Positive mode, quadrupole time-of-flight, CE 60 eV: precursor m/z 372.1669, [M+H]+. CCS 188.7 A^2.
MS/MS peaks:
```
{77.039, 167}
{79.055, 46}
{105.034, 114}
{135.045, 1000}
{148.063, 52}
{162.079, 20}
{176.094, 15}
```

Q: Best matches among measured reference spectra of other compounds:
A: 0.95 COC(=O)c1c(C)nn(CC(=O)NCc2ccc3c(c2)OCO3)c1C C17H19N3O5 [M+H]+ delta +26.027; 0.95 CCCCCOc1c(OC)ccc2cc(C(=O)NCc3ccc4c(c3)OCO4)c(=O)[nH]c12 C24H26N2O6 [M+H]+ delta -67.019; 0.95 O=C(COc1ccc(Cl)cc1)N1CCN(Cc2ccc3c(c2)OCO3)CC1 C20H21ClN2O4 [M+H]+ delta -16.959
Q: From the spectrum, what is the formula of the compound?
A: C18H21N5O4
Q: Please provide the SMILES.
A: CCN(Cc1ccc2c(c1)OCO2)c1ncnc2c1ncn2C(CO)CO
